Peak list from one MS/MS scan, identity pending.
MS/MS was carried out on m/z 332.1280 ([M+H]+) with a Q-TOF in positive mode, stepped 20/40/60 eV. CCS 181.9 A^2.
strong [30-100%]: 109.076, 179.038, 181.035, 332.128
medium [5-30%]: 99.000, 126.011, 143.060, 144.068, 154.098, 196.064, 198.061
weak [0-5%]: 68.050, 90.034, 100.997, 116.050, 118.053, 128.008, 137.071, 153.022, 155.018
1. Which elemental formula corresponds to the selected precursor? C16H19ClN5O+
2. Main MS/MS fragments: 196.064 C9H11ClN3+, 179.038 C9H8ClN2+, 109.076 C6H9N2+
3. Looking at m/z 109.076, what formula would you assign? C6H9N2+
4. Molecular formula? C16H18ClN5O
5. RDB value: 10
6. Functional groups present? amide, benzene ring, imidazole, pyrazole, aryl chloride
7. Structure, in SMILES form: Cc1n[nH]c(C)c1CC(=O)NC(C)c1nc2cc(Cl)ccc2[nH]1
